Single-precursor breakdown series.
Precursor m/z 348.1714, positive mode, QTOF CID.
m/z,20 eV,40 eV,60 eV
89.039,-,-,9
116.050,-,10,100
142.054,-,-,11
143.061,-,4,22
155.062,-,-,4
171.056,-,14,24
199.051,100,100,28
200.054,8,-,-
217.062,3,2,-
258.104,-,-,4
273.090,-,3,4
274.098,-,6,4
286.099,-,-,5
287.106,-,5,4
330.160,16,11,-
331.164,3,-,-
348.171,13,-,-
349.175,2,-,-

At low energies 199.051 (C11H7N2O2+) dominates the spectrum; 116.050 (C8H6N+) does so at high energies.
- Which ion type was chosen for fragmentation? [M+H]+
- Fragment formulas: 330.160 C21H20N3O+; 199.051 C11H7N2O2+; 171.056 C10H7N2O+; 143.061 C9H7N2+; 142.054 C9H6N2+; 116.050 C8H6N+
- Which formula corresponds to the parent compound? C21H21N3O2
- Any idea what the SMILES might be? CCCCc1ccc(NC(=O)c2ccc(-c3ccccn3)[nH]c2=O)cc1
